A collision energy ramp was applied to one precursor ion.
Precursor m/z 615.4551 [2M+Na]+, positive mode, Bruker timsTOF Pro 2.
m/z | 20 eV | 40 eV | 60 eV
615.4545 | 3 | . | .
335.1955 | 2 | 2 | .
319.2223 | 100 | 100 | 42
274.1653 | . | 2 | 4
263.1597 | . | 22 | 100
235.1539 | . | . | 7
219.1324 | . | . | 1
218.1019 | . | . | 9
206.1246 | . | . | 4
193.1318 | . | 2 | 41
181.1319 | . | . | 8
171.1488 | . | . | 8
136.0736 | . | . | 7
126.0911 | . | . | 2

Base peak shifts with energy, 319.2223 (C14H28N6NaO+) first, then 263.1597 (C10H20N6NaO+) at the top of the ramp.
Q: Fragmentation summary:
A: 319.2223 C14H28N6NaO+; 263.1597 C10H20N6NaO+; 193.1318 C9H18N2NaO+
Q: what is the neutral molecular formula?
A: C14H28N6O
Q: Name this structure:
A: 1-[(1-tert-butyl-1H-1,2,3,4-tetrazol-5-yl)methyl]-3-[(dimethylamino)methyl]piperidin-3-ol
Q: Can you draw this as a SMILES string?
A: CN(C)CC1(O)CCCN(Cc2nnnn2C(C)(C)C)C1
